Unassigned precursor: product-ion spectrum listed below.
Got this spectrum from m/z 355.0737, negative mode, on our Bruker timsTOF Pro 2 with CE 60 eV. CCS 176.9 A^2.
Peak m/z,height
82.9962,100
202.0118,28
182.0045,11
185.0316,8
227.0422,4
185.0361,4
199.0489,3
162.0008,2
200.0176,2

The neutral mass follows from [M-H]- as 355.0737 + 1.0073 = 356.0810 Da.
Formula: C16H15F3N2O2S, +1.0 ppm, RDBE 9 (one of 132 candidates at 10 ppm).
With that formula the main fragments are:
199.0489 C9H6F3N2-, loss of C7H8O2S
185.0316 C8H4F3N2-, loss of C8H10O2S
82.9962 C4H3S-, loss of C12H11F3N2O2
It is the C16H15F3N2O2S compound drawn as O=C(Nc1cc(C(F)(F)F)ccc1N1CCOCC1)c1cccs1.
